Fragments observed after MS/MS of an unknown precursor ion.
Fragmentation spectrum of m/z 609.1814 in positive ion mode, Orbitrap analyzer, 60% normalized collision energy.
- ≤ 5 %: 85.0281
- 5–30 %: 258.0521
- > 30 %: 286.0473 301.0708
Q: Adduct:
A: [M+H]+
Q: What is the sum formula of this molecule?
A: C28H32O15
Q: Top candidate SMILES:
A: COc1ccc(-c2cc(=O)c3c(O)cc(OC4OC(CO)C(O)C(O)C4OC4OC(C)C(O)C(O)C4O)cc3o2)cc1O
Q: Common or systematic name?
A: Neodiosmin
